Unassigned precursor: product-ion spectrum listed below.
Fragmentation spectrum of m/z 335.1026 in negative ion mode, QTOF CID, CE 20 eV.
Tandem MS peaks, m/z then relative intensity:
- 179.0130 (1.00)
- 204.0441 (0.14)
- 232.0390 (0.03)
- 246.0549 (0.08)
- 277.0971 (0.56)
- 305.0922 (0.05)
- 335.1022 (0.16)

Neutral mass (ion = [M-H]-): 335.1026 + 1.0073 = 336.1099 Da.
Mass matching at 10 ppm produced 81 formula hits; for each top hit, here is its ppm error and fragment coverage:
C14H16F4N2O3 +0.5 ppm, 100%
C19H16N2O4 -3.4 ppm, 100%
C15H12N8O2 +4.6 ppm, 100%
Fragment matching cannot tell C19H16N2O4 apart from C14H16F4N2O3; the correct formula is C14H16F4N2O3 (+0.5 ppm, RDBE 6).
The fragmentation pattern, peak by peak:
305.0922 C13H13F4N2O2-, loss of formaldehyde (CH2O)
277.0971 C12H13F4N2O-, loss of C2H2O2
246.0549 C11H8F4NO-, loss of C3H7NO2
204.0441 C9H6F4N-, loss of C5H9NO3
179.0130 C7H3F4O-, loss of C7H12N2O2
Cleaved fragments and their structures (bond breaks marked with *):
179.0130 *Oc1ccc(F)c(C(F)(F)F)c1
Confirmed: c1(C(F)(F)F)cc(OCC(=O)NC(C)C(=O)N(C)C)ccc1F (C14H16F4N2O3).
